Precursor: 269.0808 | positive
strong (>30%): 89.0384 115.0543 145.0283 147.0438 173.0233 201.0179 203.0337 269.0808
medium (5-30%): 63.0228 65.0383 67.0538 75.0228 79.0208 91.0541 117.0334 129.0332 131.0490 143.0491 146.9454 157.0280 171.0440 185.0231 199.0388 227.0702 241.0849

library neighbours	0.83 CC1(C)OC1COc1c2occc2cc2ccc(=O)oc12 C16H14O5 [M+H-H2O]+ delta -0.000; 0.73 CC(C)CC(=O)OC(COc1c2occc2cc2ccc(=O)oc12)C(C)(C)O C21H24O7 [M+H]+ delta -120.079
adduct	[M+H-2H2O]+
neutral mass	304.0947
candidate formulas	C16H16O6 (-0.1 ppm), C8H18ClFN4O5 (-1.1 ppm), C10H17N4O5P (+3.3 ppm), C10H22Cl2N2O4 (-3.3 ppm); 31 CHNOPSFCl formulas within 5 ppm
formula	C16H16O6
fragments	227.0702 C14H11O3+; 203.0337 C11H7O4+; 201.0179 C11H5O4+; 199.0388 C12H7O3+; 173.0233 C10H5O3+; 171.0440 C11H7O2+; 67.0538 C5H7+; 63.0228 C5H3+
rdbe	9
smiles	CC(C)(O)C(O)COc1c2occc2cc2ccc(=O)oc12
name	Heraclenol
main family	Rutaceae
instrument	Orbitrap ID-X, MSn scans merged into one pseudo-MS2
collision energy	NCE 20/30/40/60 merged
